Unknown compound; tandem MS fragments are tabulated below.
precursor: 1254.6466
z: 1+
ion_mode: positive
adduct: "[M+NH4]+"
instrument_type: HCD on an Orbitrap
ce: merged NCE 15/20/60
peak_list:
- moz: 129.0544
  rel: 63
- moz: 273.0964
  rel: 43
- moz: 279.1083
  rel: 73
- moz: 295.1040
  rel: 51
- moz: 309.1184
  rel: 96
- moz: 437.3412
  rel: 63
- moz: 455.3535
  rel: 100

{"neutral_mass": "1236.6139", "formula": "C59H96O27", "class": "Prenol lipids / Terpene glycosides", "smiles": "CC1OC(OC2C(CO)OC(OCC3OC(OC(=O)C45CCC(C)(C)CC4C4=CCC6C7(C)CCC(OC8OCC(O)C(OC9OC(CO)C(O)C(O)C9O)C8O)C(C)(CO)C7CCC6(C)C4(C)CC5)C(O)C(O)C3O)C(O)C2O)C(O)C(O)C1O", "name": "leiyemudanoside B"}
